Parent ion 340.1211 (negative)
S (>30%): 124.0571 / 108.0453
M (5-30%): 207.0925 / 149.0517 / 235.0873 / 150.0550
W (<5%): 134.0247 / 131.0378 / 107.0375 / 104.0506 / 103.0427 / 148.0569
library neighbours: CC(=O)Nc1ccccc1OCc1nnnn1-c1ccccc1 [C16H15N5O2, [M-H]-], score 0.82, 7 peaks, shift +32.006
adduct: [M-H]-
neutral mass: 341.1288
candidate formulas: C17H16FN5O2 (-1.3 ppm), C12H19N7O3S (+4.0 ppm), C11H18F3N5O4 (-8.0 ppm); 54 CHNOPSFCl formulas within 10 ppm
formula: C17H16FN5O2
fragments: 150.0550 C8H8NO2-, 134.0247 C7H4NO2-, 108.0453 C6H6NO-
groups: amide; benzene ring; aryl fluoride
smiles: CC(=O)Nc1ccccc1OCc1nnnn1-c1cc(C)ccc1F
instrument: Bruker timsTOF Pro 2
collision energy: 40 eV
ccs: 168.9
